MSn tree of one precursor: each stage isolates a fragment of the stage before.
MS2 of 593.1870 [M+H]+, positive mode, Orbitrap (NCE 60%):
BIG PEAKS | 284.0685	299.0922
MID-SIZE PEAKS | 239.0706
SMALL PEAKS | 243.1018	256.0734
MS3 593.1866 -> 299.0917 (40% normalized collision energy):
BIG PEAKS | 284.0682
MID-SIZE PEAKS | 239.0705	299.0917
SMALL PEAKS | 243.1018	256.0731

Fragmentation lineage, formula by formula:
C28H33O14+ -(C11H18O9)-> C17H15O5+
formula	C28H32O14
class	Isoflavonoid O-glycosides
np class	Shikimates and Phenylpropanoids / Isoflavonoids / Isoflavones
smiles	COc1ccc(-c2coc3c(OC)c(OC4OC(COC5OCC(O)(CO)C5O)C(O)C(O)C4O)ccc3c2=O)cc1
main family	Rutaceae
